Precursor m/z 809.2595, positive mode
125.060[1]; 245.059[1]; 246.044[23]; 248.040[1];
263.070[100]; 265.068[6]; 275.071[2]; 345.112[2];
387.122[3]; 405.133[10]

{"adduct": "[2M+H]+", "formula": "C19H21ClN4O4", "smiles": "n1c(C(=O)NC2(CC(=O)O)CCOCC2)nn(-c2ccccc2Cl)c1C1CC1", "instrument": "Bruker timsTOF Pro 2", "collision_energy": "60 eV", "ccs": "273.4"}
